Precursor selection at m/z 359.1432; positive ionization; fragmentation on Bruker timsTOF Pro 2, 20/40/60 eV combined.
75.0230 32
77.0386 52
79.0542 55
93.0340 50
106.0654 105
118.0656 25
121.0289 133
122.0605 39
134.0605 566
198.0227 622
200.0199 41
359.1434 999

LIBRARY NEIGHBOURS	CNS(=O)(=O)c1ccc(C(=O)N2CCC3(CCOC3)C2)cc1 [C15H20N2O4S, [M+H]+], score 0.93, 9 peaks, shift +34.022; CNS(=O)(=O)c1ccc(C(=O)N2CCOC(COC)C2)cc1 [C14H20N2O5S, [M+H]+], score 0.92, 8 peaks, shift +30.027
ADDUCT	[M+H]+
CANDIDATE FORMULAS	C19H19F5O (+0.9 ppm), C19H22N2O3S (+2.3 ppm), C15H24ClN4O2P (+9.4 ppm), C16H24ClFN4S (-9.8 ppm); 90 CHNOPSFCl formulas within 10 ppm
FORMULA	C19H22N2O3S
FRAGMENTS	198.0227 C8H8NO3S+, 134.0605 C8H8NO+, 106.0654 C7H8N+, 93.0340 C6H5O+, 79.0542 C6H7+, 77.0386 C6H5+, 75.0230 C6H3+
DIAGNOSTIC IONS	77.0386 = phenyl
SMILES	CNS(=O)(=O)c1ccc(C(=O)N2CC(C(C)C)c3ccccc32)cc1
